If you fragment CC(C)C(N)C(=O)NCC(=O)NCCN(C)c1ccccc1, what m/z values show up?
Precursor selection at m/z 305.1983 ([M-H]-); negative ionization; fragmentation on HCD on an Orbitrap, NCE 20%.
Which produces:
    [305.1982,999]
    [198.1246,177]
    [106.0660,101]
    [206.1297,49]
    [155.0825,30]
    [127.0876,21]
